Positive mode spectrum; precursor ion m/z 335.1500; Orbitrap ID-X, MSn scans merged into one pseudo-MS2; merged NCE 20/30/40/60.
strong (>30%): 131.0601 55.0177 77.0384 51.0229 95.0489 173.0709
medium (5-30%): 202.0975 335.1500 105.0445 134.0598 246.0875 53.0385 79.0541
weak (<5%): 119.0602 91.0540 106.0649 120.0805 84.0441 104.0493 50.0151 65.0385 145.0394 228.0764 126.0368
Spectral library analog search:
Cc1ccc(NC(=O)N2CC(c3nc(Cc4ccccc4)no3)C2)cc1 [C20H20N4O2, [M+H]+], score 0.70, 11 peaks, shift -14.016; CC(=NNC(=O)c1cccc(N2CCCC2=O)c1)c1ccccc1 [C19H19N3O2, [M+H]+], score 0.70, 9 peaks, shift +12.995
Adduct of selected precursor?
[M+H]+
Possible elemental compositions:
C19H18N4O2 (-0.8 ppm), C12H23F4N2O2P (-1.8 ppm), C16H27FO2S2 (-2.8 ppm), C12H24F2O8 (-3.6 ppm); 28 CHNOPSFCl formulas within 5 ppm
Assigned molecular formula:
C19H18N4O2
Major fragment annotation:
131.0601 C8H7N2+, 77.0384 C6H5+, 55.0177 C3H3O+
Which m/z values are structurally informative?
77.0384 = phenyl
Please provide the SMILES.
Cc1ccccc1NC(=O)N1CC(c2nc(-c3ccccc3)no2)C1
